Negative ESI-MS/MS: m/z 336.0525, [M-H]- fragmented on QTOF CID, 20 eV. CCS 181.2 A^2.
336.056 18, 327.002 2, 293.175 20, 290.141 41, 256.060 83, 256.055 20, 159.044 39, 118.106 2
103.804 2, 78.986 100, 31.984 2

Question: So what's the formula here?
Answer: C13H14F3NO4S
Question: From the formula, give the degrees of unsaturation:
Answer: 6
Question: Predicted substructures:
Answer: amide; sulfone; alcohol; benzene ring; trifluoromethyl
Question: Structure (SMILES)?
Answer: O=C(Cc1ccc(C(F)(F)F)cc1)NC1CS(=O)(=O)CC1O
